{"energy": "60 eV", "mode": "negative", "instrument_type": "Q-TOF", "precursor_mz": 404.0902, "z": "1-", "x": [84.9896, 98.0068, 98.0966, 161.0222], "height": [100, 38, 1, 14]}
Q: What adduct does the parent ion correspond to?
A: [M+HCOO]-
Q: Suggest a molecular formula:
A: C15H16F3N3O2S
Q: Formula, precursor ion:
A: C16H17F3N3O4S-
Q: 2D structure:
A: O=C(NCc1ncc(C)s1)NC(C)c1ccc(OC(F)(F)F)cc1
